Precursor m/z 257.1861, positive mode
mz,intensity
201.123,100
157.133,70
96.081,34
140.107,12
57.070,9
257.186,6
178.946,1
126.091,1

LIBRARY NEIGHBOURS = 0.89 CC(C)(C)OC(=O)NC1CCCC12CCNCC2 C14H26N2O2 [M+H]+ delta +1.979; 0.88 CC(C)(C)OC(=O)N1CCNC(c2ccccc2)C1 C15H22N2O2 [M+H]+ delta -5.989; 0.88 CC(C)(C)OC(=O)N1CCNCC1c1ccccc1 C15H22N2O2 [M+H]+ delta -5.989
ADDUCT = [M+H]+
FORMULA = C13H24N2O3
FRAGMENTS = 201.123 C9H17N2O3+; 157.133 C8H17N2O+; 140.107 C8H14NO+; 96.081 C6H10N+; 57.070 C4H9+
GROUPS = secondary amine, carbamate, piperidine, morpholine
SMILES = CC(C)(C)OC(=O)N1CCC2(CC1)CNCCO2
INSTRUMENT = Orbitrap ID-X
COLLISION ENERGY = NCE 20
